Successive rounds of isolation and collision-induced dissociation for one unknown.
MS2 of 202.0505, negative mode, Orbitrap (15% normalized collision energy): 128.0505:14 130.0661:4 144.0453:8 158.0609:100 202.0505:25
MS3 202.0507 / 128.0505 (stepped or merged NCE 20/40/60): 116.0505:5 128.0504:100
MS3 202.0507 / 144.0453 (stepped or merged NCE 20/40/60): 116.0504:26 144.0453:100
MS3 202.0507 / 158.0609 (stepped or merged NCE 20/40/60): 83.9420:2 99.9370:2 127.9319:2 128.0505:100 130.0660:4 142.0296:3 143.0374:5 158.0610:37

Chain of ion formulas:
C11H8NO3-, minus C2H2O3 gives C9H6N-
C11H8NO3-, minus C2H2O2 gives C9H6NO-
C11H8NO3-, minus CO2 gives C10H8NO-
Q: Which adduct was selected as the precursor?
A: [M-H]-
Q: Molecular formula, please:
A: C11H9NO3
Q: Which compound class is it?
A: Organoheterocyclic compounds > Quinolines and derivatives > Quinoline carboxylic acids
Q: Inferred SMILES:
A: O=C(O)c1ccnc2ccc(OC)cc12
Q: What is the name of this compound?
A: Quininic acid
